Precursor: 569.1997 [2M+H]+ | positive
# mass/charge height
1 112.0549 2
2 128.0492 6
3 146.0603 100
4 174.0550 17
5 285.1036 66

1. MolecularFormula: C16H13FN2O2
2. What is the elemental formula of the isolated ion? C32H27F2N4O4+
3. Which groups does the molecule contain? amide, lactam, benzene ring, aryl fluoride
4. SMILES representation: O=C1CC(C(=O)Nc2ccccc2F)c2ccccc2N1
5. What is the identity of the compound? N-(2-fluorophenyl)-2-oxo-1,2,3,4-tetrahydroquinoline-4-carboxamide
6. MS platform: Bruker timsTOF Pro 2
7. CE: 20/40/60 eV combined
8. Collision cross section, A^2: 218.9
